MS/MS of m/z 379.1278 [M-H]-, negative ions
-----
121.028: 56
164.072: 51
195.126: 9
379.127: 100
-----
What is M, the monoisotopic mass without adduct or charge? 380.1348. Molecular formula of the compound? C19H19F3N2O3. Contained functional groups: phenol, urea, benzene ring, trifluoromethyl. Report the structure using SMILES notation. O=C(NCCc1ccc(C(F)(F)F)cc1)N1CCOc2cc(O)ccc2C1. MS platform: Bruker timsTOF Pro 2. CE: 20 eV. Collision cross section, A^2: 190.2.
